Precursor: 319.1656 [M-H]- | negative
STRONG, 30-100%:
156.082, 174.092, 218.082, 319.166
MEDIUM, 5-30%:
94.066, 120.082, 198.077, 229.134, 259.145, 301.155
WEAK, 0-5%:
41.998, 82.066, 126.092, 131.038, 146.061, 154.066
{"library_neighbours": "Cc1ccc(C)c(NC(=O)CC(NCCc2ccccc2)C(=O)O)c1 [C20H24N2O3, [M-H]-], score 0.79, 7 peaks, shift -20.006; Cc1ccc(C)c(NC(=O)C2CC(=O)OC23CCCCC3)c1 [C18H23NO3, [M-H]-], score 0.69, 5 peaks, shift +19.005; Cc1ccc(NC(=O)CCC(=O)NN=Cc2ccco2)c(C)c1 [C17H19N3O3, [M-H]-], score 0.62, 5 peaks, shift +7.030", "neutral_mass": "320.1736", "candidate_formulas": "C15H26F2N2OS (-1.6 ppm), C12H24F4N2O3 (+1.8 ppm), C18H25FN2S (+2.0 ppm), C17H24N2O4 (-2.3 ppm), C17H30ClFS (-3.8 ppm); 12 CHNOPSFCl formulas within 5 ppm", "formula": "C17H24N2O4", "diagnostic_ions": "41.998 = cyanate", "rdbe": "7", "smiles": "CCc1ccccc1NC(=O)CC(NCC1CCCO1)C(=O)O", "name": "4-(2-ethylanilino)-4-oxo-2-(oxolan-2-ylmethylamino)butanoic acid", "instrument": "Orbitrap ID-X, MSn scans merged into one pseudo-MS2", "collision_energy": "merged NCE 20/30/40/60"}
